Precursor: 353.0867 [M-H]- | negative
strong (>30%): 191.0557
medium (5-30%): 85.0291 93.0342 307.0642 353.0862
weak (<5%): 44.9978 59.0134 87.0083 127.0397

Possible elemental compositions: C8H19ClF3N6O2P (-2.2 ppm), C10H14ClF3N8O (+2.4 ppm), C16H18O9 (-3.1 ppm), C18H12F2N4O2 (+3.2 ppm), C12H15ClN8O3 (-4.5 ppm); 59 CHNOPSFCl formulas within 5 ppm. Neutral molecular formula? C16H18O9. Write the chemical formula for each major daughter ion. 191.0557 C7H11O6-; 127.0397 C6H7O3-; 93.0342 C6H5O-; 87.0083 C3H3O3-; 85.0291 C4H5O2-. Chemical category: Organic oxygen compounds > Organooxygen compounds > Alcohols and polyols. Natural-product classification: Shikimates and Phenylpropanoids > Phenylpropanoids (C6-C3) > Cinnamic acids and derivatives. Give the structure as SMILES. O=C(C=Cc1ccc(O)c(O)c1)OC1CC(O)(C(=O)O)CC(O)C1O. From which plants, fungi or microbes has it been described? Malus pumila, Malus domestica, Hypericum perforatum, Prunus domestica and 418 more. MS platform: Orbitrap ID-X. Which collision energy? NCE 15/20/60 merged.
